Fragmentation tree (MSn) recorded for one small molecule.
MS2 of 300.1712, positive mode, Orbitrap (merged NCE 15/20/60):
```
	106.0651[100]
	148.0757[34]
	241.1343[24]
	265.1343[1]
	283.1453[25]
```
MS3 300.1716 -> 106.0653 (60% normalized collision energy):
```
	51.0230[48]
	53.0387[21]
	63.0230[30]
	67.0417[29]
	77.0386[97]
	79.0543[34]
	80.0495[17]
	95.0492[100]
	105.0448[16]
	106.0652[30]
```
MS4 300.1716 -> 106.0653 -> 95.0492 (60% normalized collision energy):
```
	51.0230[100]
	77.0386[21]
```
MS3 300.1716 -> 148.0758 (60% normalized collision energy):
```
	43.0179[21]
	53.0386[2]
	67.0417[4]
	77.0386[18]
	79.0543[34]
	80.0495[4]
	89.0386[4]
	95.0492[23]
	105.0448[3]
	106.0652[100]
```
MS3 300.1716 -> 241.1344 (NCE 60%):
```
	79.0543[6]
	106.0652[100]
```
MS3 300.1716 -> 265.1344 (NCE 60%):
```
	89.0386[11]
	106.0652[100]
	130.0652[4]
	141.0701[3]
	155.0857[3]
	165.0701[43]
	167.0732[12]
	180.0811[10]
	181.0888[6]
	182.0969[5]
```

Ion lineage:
C17H22N3O2+ -(C10H14N2O2)-> C7H8N+
C17H22N3O2+ -(C8H12N2O)-> C9H10NO+
C17H22N3O2+ -(C2H5NO)-> C15H17N2O+
C17H22N3O2+ -(H5NO)-> C17H17N2O+
Selected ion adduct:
[M+NH4]+
What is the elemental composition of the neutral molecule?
C17H18N2O2
Suggested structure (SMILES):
c1cc(Cc2ccc(NC(C)=O)cc2)ccc1NC(C)=O
Molecule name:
4',4''-Methylenebis(acetanilide)
